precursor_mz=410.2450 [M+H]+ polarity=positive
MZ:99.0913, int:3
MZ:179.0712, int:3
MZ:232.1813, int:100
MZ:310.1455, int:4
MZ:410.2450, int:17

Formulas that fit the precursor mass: C24H31N3O3 (+2.9 ppm), C19H37FNO5P (-3.9 ppm), C16H35N5O5S (+4.5 ppm); 31 CHNOPSFCl formulas within 5 ppm
Neutral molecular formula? C24H31N3O3
Write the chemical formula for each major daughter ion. 232.1813 C14H22N3+, 99.0913 C5H11N2+
Connectivity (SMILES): CC(C)c1cc(C(=O)N2Cc3ccc(CN4CCN(C)CC4)cc3C2)c(O)cc1O
Identified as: Onalespib
Instrument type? Orbitrap ID-X
Energy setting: NCE 20
